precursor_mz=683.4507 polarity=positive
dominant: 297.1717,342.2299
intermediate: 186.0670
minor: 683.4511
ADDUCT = [2M+H]+
NEUTRAL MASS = 341.2216
FORMULA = C19H27N5O
PRECURSOR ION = C38H55N10O2+
FRAGMENTS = 342.2299 C19H28N5O+; 297.1717 C17H21N4O+; 186.0670 C10H8N3O+
NAME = 1-[4-(dimethylamino)-4-ethylpiperidin-1-yl]-2-[4-(4H-1,2,4-triazol-4-yl)phenyl]ethan-1-one
SMILES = C1CC(CC)(N(C)C)CCN1C(=O)Cc1ccc(-n2cnnc2)cc1
INSTRUMENT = Bruker timsTOF Pro 2
COLLISION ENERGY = 20/40/60 eV combined
CCS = 269.3
